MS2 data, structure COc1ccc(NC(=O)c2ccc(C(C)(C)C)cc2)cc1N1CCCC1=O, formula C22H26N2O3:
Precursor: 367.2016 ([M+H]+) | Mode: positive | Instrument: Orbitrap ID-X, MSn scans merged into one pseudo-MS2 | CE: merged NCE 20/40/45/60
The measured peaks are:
Abundant [>30%]:
91.054 [C7H7+], 105.070, 117.070 [C9H9+], 161.096 [C11H13O+]
Less abundant [5-30%]:
51.023 [C4H3+], 77.038 [C6H5+], 79.054 [C6H7+], 90.046 [C7H6+], 115.054 [C9H7+], 118.078 [C9H10+], 146.072 [C10H10O+], 367.201 [C22H27N2O3+]
